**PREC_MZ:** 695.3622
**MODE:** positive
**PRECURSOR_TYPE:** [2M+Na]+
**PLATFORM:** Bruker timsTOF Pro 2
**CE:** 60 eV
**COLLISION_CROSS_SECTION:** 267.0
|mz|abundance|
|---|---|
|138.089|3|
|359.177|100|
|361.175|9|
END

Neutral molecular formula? C18H28N2O2S
Precursor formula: C36H56N4NaO4S2+
Main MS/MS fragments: 359.177 C18H28N2NaO2S+, 138.089 C6H13NNaO+
Tentative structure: CC(O)C1CCN(C(=O)NCC2(c3cccs3)CCCCC2)C1
